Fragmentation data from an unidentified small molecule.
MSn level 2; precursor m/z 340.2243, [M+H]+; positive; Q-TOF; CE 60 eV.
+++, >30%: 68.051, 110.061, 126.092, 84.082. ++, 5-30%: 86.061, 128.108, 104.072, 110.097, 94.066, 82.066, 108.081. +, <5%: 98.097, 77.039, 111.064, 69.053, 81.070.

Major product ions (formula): 126.092 C7H12NO+; 110.061 C6H8NO+; 68.051 C4H6N+
Name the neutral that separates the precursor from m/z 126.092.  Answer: C10H18N2O3
Assigned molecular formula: C17H29N3O4
What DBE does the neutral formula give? 5
Functional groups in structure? amide, tertiary amine, morpholine
Please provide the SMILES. c1(CN2CC(COCC(=O)N(C)C)OC(C)(C)C2)c(C)noc1C
Library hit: 2-({4-[(3,5-dimethyl-1,2-oxazol-4-yl)methyl]-6,6-dimethylmorpholin-2-yl}methoxy)-N,N-dimethylacetamide
